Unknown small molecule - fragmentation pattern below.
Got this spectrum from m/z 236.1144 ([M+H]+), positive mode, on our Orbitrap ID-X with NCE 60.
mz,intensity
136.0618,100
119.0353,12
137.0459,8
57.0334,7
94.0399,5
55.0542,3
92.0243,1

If [M+H]+ is correct, the neutral compound is 236.1144 - 1.0073 = 235.1071 Da.
Candidates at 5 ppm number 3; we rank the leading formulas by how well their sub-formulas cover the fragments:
C10H13N5O2 +0.8 ppm, 100%
C10H21NOS2 +2.8 ppm, 13%
C7H14FN5O3 -4.0 ppm, 7%
Result: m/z 136.0618 explained (C5H6N5+, C10H13N5O2); not explained (C10H21NOS2).
On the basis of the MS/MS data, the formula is C10H13N5O2 (+0.8 ppm; 7 rings and double bonds).
What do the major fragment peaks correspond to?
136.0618 C5H6N5+, loss of C5H8O2; protonated adenine
119.0353 C5H3N4+, loss of C5H11NO2
57.0334 C3H5O+, loss of C7H9N5O
Structural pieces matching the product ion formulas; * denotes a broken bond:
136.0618 *n1cnc2c(N)ncnc21
119.0353 *c1ncnc2c1ncn2*
57.0334 *C(C)C(*)O
The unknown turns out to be 2',5'-Dideoxyadenosine; its formula is C10H13N5O2 and its SMILES is CC1OC(n2cnc3c(N)ncnc32)CC1O.
